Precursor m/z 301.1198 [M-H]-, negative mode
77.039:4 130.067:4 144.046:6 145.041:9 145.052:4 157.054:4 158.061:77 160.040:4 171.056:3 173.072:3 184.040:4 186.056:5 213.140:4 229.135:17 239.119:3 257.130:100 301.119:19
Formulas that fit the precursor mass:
C16H18N2O4 (+1.4 ppm), C11H19ClN6O2 (+4.2 ppm), C8H23ClN6O2S (-6.9 ppm); 41 CHNOPSFCl formulas within 10 ppm
Molecular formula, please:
C16H18N2O4
Give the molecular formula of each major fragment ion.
257.130 C15H17N2O2-; 229.135 C14H17N2O-; 186.056 C11H8NO2-; 184.040 C11H6NO2-; 158.061 C10H8NO-; 145.041 C8H5N2O-; 144.046 C9H6NO-; 130.067 C9H8N-
Best-matching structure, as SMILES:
N12C(=O)CCC1(C(=O)O)N(CC(C)C)C(=O)c1ccccc12
Instrument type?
Bruker timsTOF Pro 2
CE:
stepped 20/40/60 eV
Collision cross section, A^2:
168.5
